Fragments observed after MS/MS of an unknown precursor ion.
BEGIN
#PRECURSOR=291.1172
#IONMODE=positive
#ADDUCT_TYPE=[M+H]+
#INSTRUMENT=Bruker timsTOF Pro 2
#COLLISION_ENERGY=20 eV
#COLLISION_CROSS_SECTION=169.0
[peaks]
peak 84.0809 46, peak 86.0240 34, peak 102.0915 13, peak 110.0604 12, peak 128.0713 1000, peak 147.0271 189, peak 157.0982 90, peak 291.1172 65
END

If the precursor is [M+H]+, then M = 291.1172 - 1.0073 = 290.1099 Da.
Exam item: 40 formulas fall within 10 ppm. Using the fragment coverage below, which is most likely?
C15H18N2O2S +3.5 ppm, 100%
C12H16F2N2O4 +7.3 ppm, 100%
C8H15FN8OS +8.8 ppm, 100%
C12H14N6O3 -9.7 ppm, 100%
On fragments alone C15H18N2O2S and C12H14N6O3 are a draw. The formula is C15H18N2O2S (+3.5 ppm, RDBE 8).
Given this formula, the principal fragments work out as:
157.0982 C7H13N2O2+, loss of C8H6S
147.0271 C9H7S+, loss of C6H12N2O2
128.0713 C6H10NO2+, loss of C9H9NS
86.0240 C3H4NO2+, loss of C12H15NS
84.0809 C5H10N+, loss of C10H9NO2S
Rough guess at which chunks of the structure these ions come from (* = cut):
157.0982 *CNC(=O)N1CC(O)CC1C
147.0271 *Cc1cc2ccccc2s1
128.0713 *C(=O)N1CC(O)CC1C
84.0809 *C1CC(C)N(*)C1
Everything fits CC1CC(O)CN1C(=O)NCc1cc2ccccc2s1, a C15H18N2O2S molecule.
